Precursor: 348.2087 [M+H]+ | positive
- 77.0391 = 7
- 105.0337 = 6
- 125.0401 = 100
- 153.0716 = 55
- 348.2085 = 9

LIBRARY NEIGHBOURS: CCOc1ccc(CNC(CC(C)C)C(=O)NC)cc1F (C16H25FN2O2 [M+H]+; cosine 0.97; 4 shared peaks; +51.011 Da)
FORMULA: C19H26FN3O2
PRECURSOR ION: C19H27FN3O2+
RDBE: 8
SMILES: CCOc1ccc(CN2CCCC(c3nnc(CC)o3)C2C)cc1F
INSTRUMENT: Bruker timsTOF Pro 2
COLLISION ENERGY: 20/40/60 eV combined
CCS: 190.6
